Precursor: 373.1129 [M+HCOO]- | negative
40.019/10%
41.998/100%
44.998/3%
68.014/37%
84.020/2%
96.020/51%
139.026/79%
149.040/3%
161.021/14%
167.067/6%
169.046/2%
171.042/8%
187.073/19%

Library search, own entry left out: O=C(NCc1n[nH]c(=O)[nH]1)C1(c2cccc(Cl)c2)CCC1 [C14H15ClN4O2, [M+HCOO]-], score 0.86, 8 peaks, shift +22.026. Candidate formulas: C14H15F3N4O2 (0.0 ppm), C16H21FO4S (+0.7 ppm), C11H17ClN8O2 (-4.9 ppm); 32 CHNOPSFCl formulas within 5 ppm. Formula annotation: C14H15F3N4O2. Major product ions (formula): 187.073 C10H10F3-; 171.042 C9H6F3-; 167.067 C10H9F2-; 139.026 C4H3N4O2-; 96.020 C3H2N3O-; 41.998 CNO-; 40.019 C2H2N-. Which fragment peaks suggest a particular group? 41.998 = cyanate. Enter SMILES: CC(C)(C(=O)NCc1n[nH]c(=O)[nH]1)c1cccc(C(F)(F)F)c1. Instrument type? Orbitrap ID-X. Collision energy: 60% (normalized).
